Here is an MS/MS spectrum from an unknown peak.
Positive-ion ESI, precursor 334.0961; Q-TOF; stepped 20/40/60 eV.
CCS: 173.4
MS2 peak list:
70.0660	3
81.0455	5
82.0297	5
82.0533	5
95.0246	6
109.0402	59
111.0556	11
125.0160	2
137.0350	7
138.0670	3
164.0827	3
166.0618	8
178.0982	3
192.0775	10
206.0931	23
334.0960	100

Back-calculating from [M+H]+, 334.0961 - 1.0073 yields a neutral mass of 333.0888 Da.
Exam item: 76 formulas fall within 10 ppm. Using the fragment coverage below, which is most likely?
C11H13F2N5O5 +1.0 ppm, 100%
C14H15N5O3S -2.2 ppm, 100%
C16H16ClN3O3 +2.4 ppm, 100%
C15H16N3O4P +2.9 ppm, 100%
No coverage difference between C16H16ClN3O3 and C11H13F2N5O5 was observed; formula = C16H16ClN3O3 (+2.4 ppm, RDBE 10).
Fragments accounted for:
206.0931 C10H12N3O2+, loss of C6H5ClO
192.0775 C9H10N3O2+, loss of C7H7ClO
166.0618 C7H8N3O2+, loss of C9H9ClO
137.0350 C6H5N2O2+, loss of C10H12ClNO
111.0556 C5H7N2O+, loss of C11H10ClNO2
109.0402 C5H5N2O+, loss of C11H12ClNO2
95.0246 C4H3N2O+, loss of C12H14ClNO2
82.0297 C4H4NO+, loss of C12H13ClN2O2
81.0455 C4H5N2+, loss of C12H12ClNO3
Record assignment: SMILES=COc1nccc(C(=O)N2CCC(Oc3cccc(Cl)c3)C2)n1; formula=C16H16ClN3O3
